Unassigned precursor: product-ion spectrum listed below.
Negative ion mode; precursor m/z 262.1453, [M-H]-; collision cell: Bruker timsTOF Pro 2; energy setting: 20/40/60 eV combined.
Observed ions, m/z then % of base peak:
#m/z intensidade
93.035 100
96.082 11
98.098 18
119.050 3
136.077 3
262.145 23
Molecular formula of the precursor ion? C15H20NO3-. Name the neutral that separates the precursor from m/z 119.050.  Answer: C7H13NO2. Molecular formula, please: C15H21NO3. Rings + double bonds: 6. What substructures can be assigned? carboxylic acid, tertiary amine, benzene ring, piperidine. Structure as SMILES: CC1CCCCN1CCOc1ccccc1C(=O)O.
